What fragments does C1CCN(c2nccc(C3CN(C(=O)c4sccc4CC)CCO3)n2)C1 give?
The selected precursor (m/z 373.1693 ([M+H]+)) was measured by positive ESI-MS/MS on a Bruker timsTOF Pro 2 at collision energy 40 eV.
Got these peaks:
ProductMz,rel. int.,Ion
97.0113,3,C5H5S+
111.0271,5,C6H7S+
139.0221,100,C7H7OS+
141.0185,5,
150.0671,9,C7H8N3O+
182.0642,56,C9H12NOS+
184.0613,4,
190.0979,3,C10H12N3O+
192.1138,45,C10H14N3O+
